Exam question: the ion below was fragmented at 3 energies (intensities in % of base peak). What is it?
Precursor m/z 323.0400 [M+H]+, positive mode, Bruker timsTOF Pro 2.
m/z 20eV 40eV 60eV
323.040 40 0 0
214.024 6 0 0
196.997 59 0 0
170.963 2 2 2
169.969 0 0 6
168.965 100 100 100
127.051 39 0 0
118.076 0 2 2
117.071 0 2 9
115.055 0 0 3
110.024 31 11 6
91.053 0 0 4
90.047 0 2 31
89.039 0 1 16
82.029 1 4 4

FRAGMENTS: 196.997 C9H10Br+; 168.965 C7H6Br+; 127.051 C5H7N2O2+; 110.024 C5H4NO2+; 90.047 C7H6+; 89.039 C7H5+
FORMULA: C14H15BrN2O2
SMILES: CC(Cc1ccccc1Br)NC(=O)Cc1ccon1
NAME: N-[1-(2-bromophenyl)propan-2-yl]-2-(1,2-oxazol-3-yl)acetamide
